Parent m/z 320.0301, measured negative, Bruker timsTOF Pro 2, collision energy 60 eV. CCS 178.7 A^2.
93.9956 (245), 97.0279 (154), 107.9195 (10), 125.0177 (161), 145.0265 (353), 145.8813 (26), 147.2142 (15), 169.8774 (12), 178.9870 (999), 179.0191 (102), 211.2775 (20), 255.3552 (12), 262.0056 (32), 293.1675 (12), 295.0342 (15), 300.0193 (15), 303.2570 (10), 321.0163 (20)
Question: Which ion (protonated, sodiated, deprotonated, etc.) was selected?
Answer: [M-H]-
Question: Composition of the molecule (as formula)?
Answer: C13H11ClF3NO3
Question: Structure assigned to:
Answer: (1s,3s)-3-[3-chloro-5-(trifluoromethyl)benzamido]cyclobutane-1-carboxylic acid
Question: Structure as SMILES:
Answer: O=C(NC1CC(C(=O)O)C1)c1cc(Cl)cc(C(F)(F)F)c1
